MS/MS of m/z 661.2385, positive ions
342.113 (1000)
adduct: [2M+Na]+
neutral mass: 319.1245
formula: C15H15F2N5O
rdbe: 10
instrument: Bruker timsTOF Pro 2
collision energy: 20 eV
ccs: 239.7
